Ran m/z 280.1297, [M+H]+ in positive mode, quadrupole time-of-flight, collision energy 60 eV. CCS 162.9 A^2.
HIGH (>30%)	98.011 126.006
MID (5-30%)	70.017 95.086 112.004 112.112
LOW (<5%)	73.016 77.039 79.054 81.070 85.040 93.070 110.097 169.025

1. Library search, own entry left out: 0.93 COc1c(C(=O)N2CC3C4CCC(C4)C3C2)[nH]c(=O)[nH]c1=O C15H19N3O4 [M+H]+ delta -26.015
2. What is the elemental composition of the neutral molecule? C13H17N3O4
3. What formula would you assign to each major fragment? 126.006 C4H2N2O3+; 112.112 C7H14N+; 112.004 C4H2NO3+; 98.011 C3H2N2O2+; 95.086 C7H11+; 85.040 C3H5N2O+
4. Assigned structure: COc1c(C(=O)N2CC3CCCC3C2)[nH]c(=O)[nH]c1=O
